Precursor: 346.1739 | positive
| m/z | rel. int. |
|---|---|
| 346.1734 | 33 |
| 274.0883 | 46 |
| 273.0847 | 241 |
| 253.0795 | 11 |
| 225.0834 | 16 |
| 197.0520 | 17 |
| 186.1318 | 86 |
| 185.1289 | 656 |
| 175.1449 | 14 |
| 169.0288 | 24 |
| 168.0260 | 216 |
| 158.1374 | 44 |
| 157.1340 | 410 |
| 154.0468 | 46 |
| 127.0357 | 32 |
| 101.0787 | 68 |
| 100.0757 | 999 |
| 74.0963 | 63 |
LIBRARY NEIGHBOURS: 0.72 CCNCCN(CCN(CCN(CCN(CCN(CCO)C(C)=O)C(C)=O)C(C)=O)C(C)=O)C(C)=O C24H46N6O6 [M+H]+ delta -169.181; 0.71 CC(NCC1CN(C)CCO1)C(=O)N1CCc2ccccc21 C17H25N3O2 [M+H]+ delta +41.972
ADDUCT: [M+H]+
NEUTRAL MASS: 345.1664
FORMULA: C16H22F3N3O2
FRAGMENTS: 185.1289 C9H17N2O2+, 157.1340 C8H17N2O+, 100.0757 C5H10NO+
GROUPS: amide; urea; benzene ring; trifluoromethyl
SMILES: CCN(CC(=O)Nc1ccccc1C(F)(F)F)C(=O)N(C)C(C)C
INSTRUMENT: Bruker timsTOF Pro 2
COLLISION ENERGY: stepped 20/40/60 eV
CCS: 176.2
